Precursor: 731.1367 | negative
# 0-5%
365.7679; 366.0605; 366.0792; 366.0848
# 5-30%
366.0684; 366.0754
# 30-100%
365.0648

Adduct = [2M-H]-
Neutral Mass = 366.0708
Formula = C16H18N2O4S2
Precursor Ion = C32H35N4O8S4-
Instrument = Bruker timsTOF Pro 2
Collision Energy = 40 eV
Ccs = 254.6
